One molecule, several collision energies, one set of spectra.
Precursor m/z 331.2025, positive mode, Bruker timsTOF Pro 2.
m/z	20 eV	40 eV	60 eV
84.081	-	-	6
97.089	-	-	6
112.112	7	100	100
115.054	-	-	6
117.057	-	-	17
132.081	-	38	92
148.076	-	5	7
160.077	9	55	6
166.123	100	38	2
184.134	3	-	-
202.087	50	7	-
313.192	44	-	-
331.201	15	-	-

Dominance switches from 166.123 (C10H16NO+) to 112.112 (C7H14N+) across the collision energy range.
Q: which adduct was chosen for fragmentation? [M+H]+. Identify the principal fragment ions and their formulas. 313.192 C19H25N2O2+; 202.087 C12H12NO2+; 166.123 C10H16NO+; 160.077 C10H10NO+; 132.081 C9H10N+; 117.057 C8H7N+; 112.112 C7H14N+. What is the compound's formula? C19H26N2O3. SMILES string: CC(C)(O)C1CCCN1C(=O)CCN1C(=O)CCc2ccccc21.
